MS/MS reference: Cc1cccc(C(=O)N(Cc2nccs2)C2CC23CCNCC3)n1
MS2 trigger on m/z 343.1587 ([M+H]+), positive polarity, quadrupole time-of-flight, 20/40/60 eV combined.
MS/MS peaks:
(65.0385, 41)
(92.0497, 756)
(96.0811, 42)
(98.0062, 227)
(108.0812, 52)
(110.0969, 180)
(120.0448, 127)
(122.0967, 53)
(148.0634, 36)
(149.0711, 34)
(229.1337, 35)
(234.0700, 186)
(246.0701, 144)
(258.1604, 50)
(325.1488, 147)
(343.1597, 999)
